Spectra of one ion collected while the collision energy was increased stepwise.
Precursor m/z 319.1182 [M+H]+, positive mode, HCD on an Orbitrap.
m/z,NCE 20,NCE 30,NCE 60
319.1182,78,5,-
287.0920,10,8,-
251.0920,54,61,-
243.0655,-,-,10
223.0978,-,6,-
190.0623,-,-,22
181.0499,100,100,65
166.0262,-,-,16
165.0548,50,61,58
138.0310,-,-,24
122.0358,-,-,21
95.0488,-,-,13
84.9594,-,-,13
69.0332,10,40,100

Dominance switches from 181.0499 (C9H9O4+) to 69.0332 (C4H5O+) across the collision energy range.
Major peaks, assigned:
251.0920 C13H15O5+, 243.0655 C14H11O4+, 190.0623 C11H10O3+, 181.0499 C9H9O4+, 166.0262 C8H6O4+, 165.0548 C9H9O3+, 138.0310 C7H6O3+, 122.0358 C7H6O2+
What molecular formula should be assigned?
C17H18O6
Biosynthetic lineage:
Polyketides / Aromatic polyketides
Structure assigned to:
Dechlorogriseofulvin
Putative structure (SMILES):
C1(=O)c2c(OC)cc(OC)cc2OC12C(OC)=CC(=O)CC2C
Known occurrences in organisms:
Penicillium griseofulvum, Penicillium spinulosum, among others
